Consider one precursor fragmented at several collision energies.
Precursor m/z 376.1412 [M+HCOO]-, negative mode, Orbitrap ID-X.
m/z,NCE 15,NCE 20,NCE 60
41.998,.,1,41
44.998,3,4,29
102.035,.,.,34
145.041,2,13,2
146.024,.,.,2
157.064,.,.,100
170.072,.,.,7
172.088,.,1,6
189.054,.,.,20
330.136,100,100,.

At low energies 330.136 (C19H16N5O-) dominates the spectrum; 157.064 (C9H7N3-) does so at high energies.
Neutral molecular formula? C19H17N5O. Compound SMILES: Cn1c(CCNC(=O)c2cccc(C#N)c2)nnc1-c1ccccc1.
